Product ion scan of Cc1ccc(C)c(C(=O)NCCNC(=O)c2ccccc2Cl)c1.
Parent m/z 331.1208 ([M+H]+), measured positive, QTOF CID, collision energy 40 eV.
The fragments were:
77.0397 52 C6H5+
79.0553 71 C6H7+
103.0548 53 C8H7+
105.0706 742 C8H9+
133.0656 999 C9H9O+
138.9954 32 C7H4ClO+
182.0377 21 C9H9ClNO+
